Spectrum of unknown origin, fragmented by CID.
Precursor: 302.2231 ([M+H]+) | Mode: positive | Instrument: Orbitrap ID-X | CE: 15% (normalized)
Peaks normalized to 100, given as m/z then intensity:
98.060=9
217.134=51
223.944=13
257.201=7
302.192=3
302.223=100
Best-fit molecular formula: C18H27N3O. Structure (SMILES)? NC(=O)C1(N2CCCCC2)CCN(Cc2ccccc2)CC1.
